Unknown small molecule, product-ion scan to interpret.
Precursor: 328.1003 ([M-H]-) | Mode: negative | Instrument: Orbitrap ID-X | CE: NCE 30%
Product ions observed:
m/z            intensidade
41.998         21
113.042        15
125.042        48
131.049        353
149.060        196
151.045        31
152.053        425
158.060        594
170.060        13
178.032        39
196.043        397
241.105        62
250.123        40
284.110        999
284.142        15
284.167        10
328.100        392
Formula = C18H19NO3S
Smiles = O=C(CCc1ccccc1)Nc1sc2c(c1C(=O)O)CCCC2
Name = 2-[(3-phenylpropanoyl)amino]-4,5,6,7-tetrahydro-1-benzothiophene-3-carboxylic acid
